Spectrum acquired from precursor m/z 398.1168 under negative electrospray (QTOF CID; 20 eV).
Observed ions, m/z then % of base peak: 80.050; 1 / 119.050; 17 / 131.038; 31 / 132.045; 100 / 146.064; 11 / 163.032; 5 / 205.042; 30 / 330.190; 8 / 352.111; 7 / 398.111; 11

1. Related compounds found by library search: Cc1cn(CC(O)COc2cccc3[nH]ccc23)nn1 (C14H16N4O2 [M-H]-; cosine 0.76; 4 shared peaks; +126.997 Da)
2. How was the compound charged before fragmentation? [M+HCOO]-
3. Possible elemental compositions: C11H23N5O4S2 (-1.6 ppm), C9H17F2N9O2S (-2.3 ppm), C19H16FN3O3 (+2.9 ppm), C16H21Cl2N5 (+3.4 ppm); 84 CHNOPSFCl formulas within 10 ppm
4. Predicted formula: C19H16FN3O3
5. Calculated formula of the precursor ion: C20H17FN3O5-
6. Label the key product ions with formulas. 205.042 C10H6FN2O2-, 132.045 C8H6NO-, 131.038 C8H5NO-
7. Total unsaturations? 13
8. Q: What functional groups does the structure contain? alcohol, nitrile, benzene ring, pyrimidine, aryl fluoride
9. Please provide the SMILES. N#CCc1ccc(OCC(O)Cn2cnc3cc(F)ccc3c2=O)cc1
10. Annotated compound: 2-{4-[3-(7-fluoro-4-oxo-3,4-dihydroquinazolin-3-yl)-2-hydroxypropoxy]phenyl}acetonitrile
